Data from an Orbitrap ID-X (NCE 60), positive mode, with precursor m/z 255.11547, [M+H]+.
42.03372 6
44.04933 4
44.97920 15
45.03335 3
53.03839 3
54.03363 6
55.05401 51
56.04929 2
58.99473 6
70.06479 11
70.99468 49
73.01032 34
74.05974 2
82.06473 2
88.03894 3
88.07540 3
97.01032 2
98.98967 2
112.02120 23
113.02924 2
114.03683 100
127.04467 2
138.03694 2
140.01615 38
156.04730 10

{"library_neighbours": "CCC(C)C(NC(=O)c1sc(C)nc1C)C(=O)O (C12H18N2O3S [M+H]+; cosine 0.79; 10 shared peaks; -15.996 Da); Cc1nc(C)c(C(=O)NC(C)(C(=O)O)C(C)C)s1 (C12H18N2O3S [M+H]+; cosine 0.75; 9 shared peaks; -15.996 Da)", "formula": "C12H18N2O2S", "fragments": "140.01615 C6H6NOS+; 114.03683 C5H8NS+; 112.02120 C5H6NS+; 70.06479 C4H8N+; 55.05401 C4H7+", "rdbe": "5", "smiles": "Cc1nc(C)sc1C(=O)N(CCO)C1CCC1"}
